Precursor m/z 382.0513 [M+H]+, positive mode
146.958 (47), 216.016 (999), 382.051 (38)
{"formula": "C13H14F3N3O3S2", "rdbe": "7", "groups": "sulfonamide, pyrrolidine, thiophene, trifluoromethyl", "name": "5-[1-(thiophene-2-sulfonyl)pyrrolidin-2-yl]-3-(3,3,3-trifluoropropyl)-1,2,4-oxadiazole", "smiles": "O=S(=O)(c1cccs1)N1CCCC1c1nc(CCC(F)(F)F)no1", "instrument": "Bruker timsTOF Pro 2", "collision_energy": "20 eV"}
